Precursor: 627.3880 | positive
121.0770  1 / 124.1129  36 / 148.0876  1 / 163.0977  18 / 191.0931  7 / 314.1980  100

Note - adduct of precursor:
[2M+H]+
What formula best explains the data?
C17H23N5O
Can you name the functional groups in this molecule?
secondary amine, pyridine, pyrrolidine
Predicted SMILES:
CN(C)c1ccc(-c2noc(C34CCCCC3NCC4)n2)nc1
Which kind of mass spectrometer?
Bruker timsTOF Pro 2
CE:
20/40/60 eV combined
CCS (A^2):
252.8
